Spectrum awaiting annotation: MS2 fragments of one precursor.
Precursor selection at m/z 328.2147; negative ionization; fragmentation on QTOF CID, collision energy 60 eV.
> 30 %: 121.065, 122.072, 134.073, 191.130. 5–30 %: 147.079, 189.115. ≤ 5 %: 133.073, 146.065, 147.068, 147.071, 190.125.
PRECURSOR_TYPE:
[M-H]-
For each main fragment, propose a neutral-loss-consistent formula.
191.130 C10H15N4-, 122.072 C6H8N3-, 121.065 C8H9O-
Elemental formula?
C18H27N5O
RDBE:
8
What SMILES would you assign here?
O=C(NCC1CC=CCC1)N1CCCC(c2n[nH]c(C3CC3)n2)C1
Compound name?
N-[(cyclohex-3-en-1-yl)methyl]-3-(5-cyclopropyl-1H-1,2,4-triazol-3-yl)piperidine-1-carboxamide
